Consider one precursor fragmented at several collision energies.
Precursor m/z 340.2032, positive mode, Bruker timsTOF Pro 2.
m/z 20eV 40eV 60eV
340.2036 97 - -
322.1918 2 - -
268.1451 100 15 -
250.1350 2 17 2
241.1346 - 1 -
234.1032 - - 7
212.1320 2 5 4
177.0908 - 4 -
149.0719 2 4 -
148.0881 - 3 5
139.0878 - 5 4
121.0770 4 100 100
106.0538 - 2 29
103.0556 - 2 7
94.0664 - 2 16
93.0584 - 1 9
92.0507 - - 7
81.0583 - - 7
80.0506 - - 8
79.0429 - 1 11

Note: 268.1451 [C16H18N3O+] is the top peak at low CE, replaced by 121.0770 [C7H9N2+] once the energy is high.
ADDUCT: [M+H]+
FRAGMENTS: 268.1451 C16H18N3O+, 250.1350 C16H16N3+, 121.0770 C7H9N2+, 106.0538 C6H6N2+, 94.0664 C6H8N+, 79.0429 C5H5N+
FORMULA: C20H25N3O2
SMILES: CN(C)c1ccnc(C(=O)N2CC(c3ccccc3)OCC2(C)C)c1
